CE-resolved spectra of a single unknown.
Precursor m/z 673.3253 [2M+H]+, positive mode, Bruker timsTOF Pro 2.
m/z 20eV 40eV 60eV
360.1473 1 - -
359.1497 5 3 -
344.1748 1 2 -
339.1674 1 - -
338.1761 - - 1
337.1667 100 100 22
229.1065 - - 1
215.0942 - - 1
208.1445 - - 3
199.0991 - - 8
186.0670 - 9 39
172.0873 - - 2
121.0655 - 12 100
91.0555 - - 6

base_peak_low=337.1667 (C19H21N4O2+); base_peak_high=121.0655 (C8H9O+)
Which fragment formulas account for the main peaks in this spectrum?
337.1667 C19H21N4O2+; 186.0670 C10H8N3O+; 121.0655 C8H9O+
Suggest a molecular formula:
C19H20N4O2
Translate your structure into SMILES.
c1(-c2ccc(C(=O)N(C)Cc3cccc(OC)c3)cc2)ncn(C)n1
